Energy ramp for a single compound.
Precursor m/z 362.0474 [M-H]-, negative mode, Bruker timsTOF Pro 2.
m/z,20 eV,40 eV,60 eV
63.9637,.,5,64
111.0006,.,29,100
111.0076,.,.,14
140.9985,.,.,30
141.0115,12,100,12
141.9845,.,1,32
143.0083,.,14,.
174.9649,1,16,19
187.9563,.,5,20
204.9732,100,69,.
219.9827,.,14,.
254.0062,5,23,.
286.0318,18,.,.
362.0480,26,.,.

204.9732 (C7H6ClO3S-) dominates at low energy and 111.0006 (C6H4Cl-) at high energy.
Fragments: 286.0318 C12H13ClNO3S-, 254.0062 C11H9ClNO2S-, 219.9827 C7H7ClNO3S-, 204.9732 C7H6ClO3S-, 187.9563 C6H3ClNO2S-, 141.0115 C7H6ClO-, 111.0076 C5H3O3-, 111.0006 C6H4Cl-
Formula: C14H18ClNO6S
Smiles: COCC1(C(=O)O)CCCN1S(=O)(=O)c1ccc(Cl)cc1OC
